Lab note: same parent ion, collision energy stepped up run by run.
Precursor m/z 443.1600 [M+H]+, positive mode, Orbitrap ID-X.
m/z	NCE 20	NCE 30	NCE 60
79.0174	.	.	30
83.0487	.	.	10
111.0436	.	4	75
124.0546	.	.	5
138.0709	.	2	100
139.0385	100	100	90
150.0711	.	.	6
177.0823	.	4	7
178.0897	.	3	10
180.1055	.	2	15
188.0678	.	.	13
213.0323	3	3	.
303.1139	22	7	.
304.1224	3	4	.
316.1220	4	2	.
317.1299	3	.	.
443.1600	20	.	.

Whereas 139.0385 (C7H7O3+) is the most intense fragment under gentle conditions, 138.0709 (C8H9FN+) prevails under harsh ones.
Fragment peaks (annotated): 303.1139 C16H16FN2O3+, 180.1055 C10H13FN2+, 139.0385 C7H7O3+, 138.0709 C8H9FN+, 111.0436 C6H7O2+, 83.0487 C5H7O+, 79.0174 C5H3O+
Give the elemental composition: C23H23FN2O6
Best-matching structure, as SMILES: COC(=O)c1ccc(COc2coc(CN3CCN(c4ccccc4F)CC3)cc2=O)o1
